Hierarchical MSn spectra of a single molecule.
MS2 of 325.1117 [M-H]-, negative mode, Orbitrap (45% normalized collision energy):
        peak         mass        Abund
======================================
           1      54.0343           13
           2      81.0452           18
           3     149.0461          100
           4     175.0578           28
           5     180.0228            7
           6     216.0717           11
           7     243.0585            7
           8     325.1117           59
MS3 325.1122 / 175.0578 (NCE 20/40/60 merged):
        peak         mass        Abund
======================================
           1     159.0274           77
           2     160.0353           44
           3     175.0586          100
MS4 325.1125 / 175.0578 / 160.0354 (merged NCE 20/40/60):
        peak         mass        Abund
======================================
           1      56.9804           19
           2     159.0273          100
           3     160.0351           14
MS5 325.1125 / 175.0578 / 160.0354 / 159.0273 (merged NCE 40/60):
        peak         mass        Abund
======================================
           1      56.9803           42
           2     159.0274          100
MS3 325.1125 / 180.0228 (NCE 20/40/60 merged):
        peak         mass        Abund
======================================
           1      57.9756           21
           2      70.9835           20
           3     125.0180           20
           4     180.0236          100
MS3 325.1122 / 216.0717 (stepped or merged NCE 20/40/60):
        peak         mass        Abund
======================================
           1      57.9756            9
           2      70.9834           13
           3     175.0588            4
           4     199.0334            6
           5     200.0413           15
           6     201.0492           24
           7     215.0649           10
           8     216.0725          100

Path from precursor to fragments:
C17H17N4OS-, minus C5H5N2O gives C12H12N2S-
{"formula": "C17H18N4OS", "smiles": "CC(C)c1ccc(-c2csc(NC(=O)c3ccnn3C)n2)cc1"}
